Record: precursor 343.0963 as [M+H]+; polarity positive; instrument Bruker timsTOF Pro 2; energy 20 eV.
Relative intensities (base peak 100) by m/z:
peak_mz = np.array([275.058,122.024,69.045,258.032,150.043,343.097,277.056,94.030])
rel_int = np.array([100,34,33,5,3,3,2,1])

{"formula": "C17H15ClN4O2", "fragments": "275.058 C14H12ClN2O2+, 258.032 C14H9ClNO2+, 122.024 C6H4NO2+, 69.045 C3H5N2+", "smiles": "O=C(NCC(c1ccc(Cl)cc1)n1ccnc1)c1cc[nH]c(=O)c1"}
